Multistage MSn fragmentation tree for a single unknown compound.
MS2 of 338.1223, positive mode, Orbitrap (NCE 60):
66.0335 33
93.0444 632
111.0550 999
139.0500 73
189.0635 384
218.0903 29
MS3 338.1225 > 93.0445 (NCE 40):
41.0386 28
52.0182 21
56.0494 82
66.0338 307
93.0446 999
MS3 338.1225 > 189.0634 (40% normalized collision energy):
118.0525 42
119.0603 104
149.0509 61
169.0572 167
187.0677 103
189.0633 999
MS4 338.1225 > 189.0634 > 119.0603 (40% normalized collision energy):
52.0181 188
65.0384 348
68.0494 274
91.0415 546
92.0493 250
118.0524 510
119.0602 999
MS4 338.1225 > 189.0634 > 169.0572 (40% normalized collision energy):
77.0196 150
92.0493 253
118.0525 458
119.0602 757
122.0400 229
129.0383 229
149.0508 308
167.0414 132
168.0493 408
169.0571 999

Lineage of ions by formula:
C15H15F3N5O+ -(C10H10F3N3O)-> C5H5N2+
C15H15F3N5O+ -(C7H7N3O)-> C8H8F3N2+ -(CHF3)-> C7H7N2+
C15H15F3N5O+ -(C7H7N3O)-> C8H8F3N2+ -(FH)-> C8H7F2N2+
Adduct: [M+H]+
Formula: C15H14F3N5O
Smiles: Nc1cccnc1C(=O)N1CCC(c2nccc(C(F)(F)F)n2)C1
